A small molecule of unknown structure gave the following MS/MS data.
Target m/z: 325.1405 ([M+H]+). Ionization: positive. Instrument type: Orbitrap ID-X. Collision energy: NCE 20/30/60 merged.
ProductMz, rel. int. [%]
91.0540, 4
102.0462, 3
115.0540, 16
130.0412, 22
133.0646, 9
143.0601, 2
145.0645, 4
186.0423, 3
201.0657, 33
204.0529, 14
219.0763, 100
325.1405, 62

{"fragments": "201.0657 C11H9N2O2+, 91.0540 C7H7+", "formula": "C16H16N6O2", "smiles": "c1cccc(OC)c1-c1cc(C(=O)N2CC(n3nccn3)C2)[nH]n1"}
